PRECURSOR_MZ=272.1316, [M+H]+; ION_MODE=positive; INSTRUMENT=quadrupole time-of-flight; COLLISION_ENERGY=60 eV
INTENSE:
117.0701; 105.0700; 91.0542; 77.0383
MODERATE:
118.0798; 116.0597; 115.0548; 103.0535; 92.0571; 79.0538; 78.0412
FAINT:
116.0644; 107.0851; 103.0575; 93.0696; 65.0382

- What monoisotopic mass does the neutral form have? 271.1242
- Parent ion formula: C13H22NO3S+
- Major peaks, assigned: 117.0701 C9H9+; 115.0548 C9H7+; 79.0538 C6H7+; 77.0383 C6H5+
- Any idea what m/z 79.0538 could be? C6H7+
- Loss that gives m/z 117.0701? C4H13NO3S
- Diagnostic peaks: 77.0383 = phenyl
- Proposed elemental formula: C13H21NO3S
- What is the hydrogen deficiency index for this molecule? 4
- Which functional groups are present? alcohol; sulfonamide; benzene ring
- Structure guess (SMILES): CC(O)CNS(=O)(=O)c1ccc(C(C)(C)C)cc1
